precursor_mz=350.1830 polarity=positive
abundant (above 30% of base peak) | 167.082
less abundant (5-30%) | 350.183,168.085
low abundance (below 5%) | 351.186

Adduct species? [M+H]+. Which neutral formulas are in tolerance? C16H23N5O4 (+2.1 ppm), C12H27F3N3O3P (+4.3 ppm), C15H27NO8 (+5.9 ppm), C17H24FN5S (+6.0 ppm), C16H24ClN7 (-7.0 ppm); 34 CHNOPSFCl formulas within 10 ppm. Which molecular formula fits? C16H23N5O4. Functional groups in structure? amide, methoxy, pyrazole. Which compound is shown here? 1-(2-methoxyethyl)-3-methyl-N-[(3S,4S)-4-[(1-methyl-1H-pyrazol-4-yl)oxy]oxolan-3-yl]-1H-pyrazole-4-carboxamide. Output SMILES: COCCn1cc(C(=O)NC2COCC2Oc2cnn(C)c2)c(C)n1. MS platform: Bruker timsTOF Pro 2. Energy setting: 20 eV. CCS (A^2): 173.7.
